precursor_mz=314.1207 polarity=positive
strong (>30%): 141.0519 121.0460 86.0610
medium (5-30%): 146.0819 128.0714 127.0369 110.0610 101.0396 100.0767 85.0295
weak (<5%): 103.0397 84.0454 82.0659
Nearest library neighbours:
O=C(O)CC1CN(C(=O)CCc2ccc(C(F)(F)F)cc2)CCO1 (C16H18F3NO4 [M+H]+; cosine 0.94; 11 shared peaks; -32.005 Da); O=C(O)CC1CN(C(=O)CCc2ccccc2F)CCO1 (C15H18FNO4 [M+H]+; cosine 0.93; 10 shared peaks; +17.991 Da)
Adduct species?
[M+H]+
What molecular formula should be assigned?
C15H17F2NO4
Main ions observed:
141.0519 C8H7F2+, 128.0714 C6H10NO2+, 127.0369 C7H5F2+, 86.0610 C4H8NO+, 85.0295 C4H5O2+
Any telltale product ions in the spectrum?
100.0767 = methylene-morpholinium
Rings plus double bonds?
7
Annotated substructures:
carboxylic acid; amide; benzene ring; morpholine; aryl fluoride
Which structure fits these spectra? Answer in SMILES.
O=C(O)CC1CN(C(=O)CCc2cc(F)ccc2F)CCO1
What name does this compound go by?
2-{4-[3-(2,5-difluorophenyl)propanoyl]morpholin-2-yl}acetic acid
MS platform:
Bruker timsTOF Pro 2
Collision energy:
40 eV
CCS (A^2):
161.7
